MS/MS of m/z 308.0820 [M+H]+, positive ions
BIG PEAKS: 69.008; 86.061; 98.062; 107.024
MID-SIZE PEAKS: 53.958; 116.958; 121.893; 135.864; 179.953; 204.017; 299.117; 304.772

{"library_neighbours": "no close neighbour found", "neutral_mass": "307.0739", "candidate_formulas": "C7H16F3N5OS2 (-0.4 ppm), C14H14ClF4N (-1.2 ppm), C11H21Cl2F2NS (+2.4 ppm), C12H13N5O3S (+2.6 ppm), C18H14NO2P (-4.9 ppm); 58 CHNOPSFCl formulas within 10 ppm", "formula": "C12H13N5O3S", "fragments": "107.024 C5H3N2O+, 98.062 C5H8NO+, 86.061 C4H8NO+, 69.008 C2HN2O+", "rdbe": "9", "smiles": "NC(=O)C1CCN(C(=O)Nc2nnc(-c3ccco3)s2)C1", "instrument": "Bruker timsTOF Pro 2", "collision_energy": "60 eV", "ccs": "247.6"}
